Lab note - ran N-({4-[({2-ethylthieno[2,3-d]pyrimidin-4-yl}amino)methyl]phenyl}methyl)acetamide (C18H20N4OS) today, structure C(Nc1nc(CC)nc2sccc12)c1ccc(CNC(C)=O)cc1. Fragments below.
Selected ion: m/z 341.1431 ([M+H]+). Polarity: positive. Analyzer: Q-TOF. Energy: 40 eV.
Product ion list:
DOMINANT, >30%	120.082
INTERMEDIATE, 5-30%	91.055, 93.071, 162.092, 163.033, 180.060, 282.107
CCS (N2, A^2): 186.6
